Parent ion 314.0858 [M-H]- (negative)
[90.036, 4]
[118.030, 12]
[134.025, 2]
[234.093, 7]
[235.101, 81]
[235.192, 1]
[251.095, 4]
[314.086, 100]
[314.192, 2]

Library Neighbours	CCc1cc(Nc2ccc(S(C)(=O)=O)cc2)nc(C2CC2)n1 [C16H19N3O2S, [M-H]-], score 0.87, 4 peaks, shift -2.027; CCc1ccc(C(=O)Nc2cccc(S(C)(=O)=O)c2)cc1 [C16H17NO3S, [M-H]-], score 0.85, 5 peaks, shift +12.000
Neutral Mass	315.0929
Formula	C17H17NO3S
Fragments	235.101 C16H13NO-; 234.093 C16H12NO-; 118.030 C7H4NO-
Groups	amide; sulfone; benzene ring
Smiles	CS(=O)(=O)c1ccc(NC(=O)c2ccc3c(c2)CCC3)cc1
Instrument	Bruker timsTOF Pro 2
Collision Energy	20/40/60 eV combined
Ccs	182.3
